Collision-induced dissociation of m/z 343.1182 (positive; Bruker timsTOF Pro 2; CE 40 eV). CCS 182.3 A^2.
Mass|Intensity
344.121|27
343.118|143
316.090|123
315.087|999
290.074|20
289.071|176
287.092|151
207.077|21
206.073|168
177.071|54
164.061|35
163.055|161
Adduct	[M+H]+
Candidate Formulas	C11H20ClFN4O5 (+0.9 ppm), C15H14F4N4O (+1.6 ppm), C13H19F4N2O2P (-3.2 ppm), C13H19N4O5P (+4.7 ppm), C16H22O6S (-8.1 ppm); 81 CHNOPSFCl formulas within 10 ppm
Formula	C15H14F4N4O
Precursor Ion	C15H15F4N4O+
Groups	amide; benzene ring; trifluoromethyl; aryl fluoride
Name	N-cyclobutyl-3-fluoro-4-(1H-1,2,4-triazol-1-yl)-N-(2,2,2-trifluoroethyl)benzamide
Smiles	O=C(c1ccc(-n2cncn2)c(F)c1)N(CC(F)(F)F)C1CCC1
